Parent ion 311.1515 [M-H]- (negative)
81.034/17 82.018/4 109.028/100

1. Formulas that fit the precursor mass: C17H20N4O2 (+0.5 ppm), C10H17FN10O (+5.4 ppm), C11H25ClN4O4 (+7.5 ppm); 31 CHNOPSFCl formulas within 10 ppm
2. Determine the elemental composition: C17H20N4O2
3. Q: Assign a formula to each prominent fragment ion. 81.034 C5H5O-
4. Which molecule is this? 1-(1-cyclopropyl-2-phenylethyl)-3-(4-methoxypyrimidin-5-yl)urea
5. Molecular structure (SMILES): COc1ncncc1NC(=O)NC(Cc1ccccc1)C1CC1
6. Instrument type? Bruker timsTOF Pro 2
7. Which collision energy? 60 eV
8. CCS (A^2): 179.3
